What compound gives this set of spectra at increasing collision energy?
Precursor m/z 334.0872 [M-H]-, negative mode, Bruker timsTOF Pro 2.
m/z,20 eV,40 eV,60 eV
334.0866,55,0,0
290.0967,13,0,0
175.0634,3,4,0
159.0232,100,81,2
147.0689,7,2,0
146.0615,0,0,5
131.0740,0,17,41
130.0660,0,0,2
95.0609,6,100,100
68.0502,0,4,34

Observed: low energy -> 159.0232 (C5H7N2O2S-) base peak; high energy -> 95.0609 (C5H7N2-) base peak.
FRAGMENTS: 290.0967 C14H16N3O2S-, 159.0232 C5H7N2O2S-, 131.0740 C9H9N-, 95.0609 C5H7N2-
FORMULA: C15H17N3O4S
SMILES: Cc1cnn(C)c1S(=O)(=O)N1CCCc2c(C(=O)O)cccc21
NAME: 1-[(1,4-dimethyl-1H-pyrazol-5-yl)sulfonyl]-1,2,3,4-tetrahydroquinoline-5-carboxylic acid
